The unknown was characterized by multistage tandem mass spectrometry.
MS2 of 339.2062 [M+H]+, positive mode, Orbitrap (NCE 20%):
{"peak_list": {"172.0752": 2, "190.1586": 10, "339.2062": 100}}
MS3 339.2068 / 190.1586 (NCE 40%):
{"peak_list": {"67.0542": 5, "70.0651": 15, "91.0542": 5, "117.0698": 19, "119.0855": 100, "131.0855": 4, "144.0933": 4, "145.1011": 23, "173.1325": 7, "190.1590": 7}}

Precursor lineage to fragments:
C21H27N2O2+, minus C8H7NO2 gives C13H20N+
Question: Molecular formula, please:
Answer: C21H26N2O2
Question: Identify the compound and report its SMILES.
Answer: c1cc(C2CCCN(C(=O)CCc3ccc(=O)[nH]c3)C2)ccc1CC
